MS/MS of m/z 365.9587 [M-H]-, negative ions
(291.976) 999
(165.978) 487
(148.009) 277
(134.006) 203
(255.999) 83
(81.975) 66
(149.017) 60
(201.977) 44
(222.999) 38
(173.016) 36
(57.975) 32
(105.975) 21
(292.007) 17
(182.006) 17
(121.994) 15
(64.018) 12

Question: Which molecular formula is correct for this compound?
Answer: C14H10ClN3OS3
Question: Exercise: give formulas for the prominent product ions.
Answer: 165.978 C7H4NS2-; 134.006 C7H4NS-; 57.975 CNS-
Question: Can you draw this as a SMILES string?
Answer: O=C(CSc1nc2ccccc2s1)NN=Cc1ccc(Cl)s1
Question: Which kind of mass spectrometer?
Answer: Orbitrap ID-X
Question: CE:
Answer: merged NCE 15/20/60
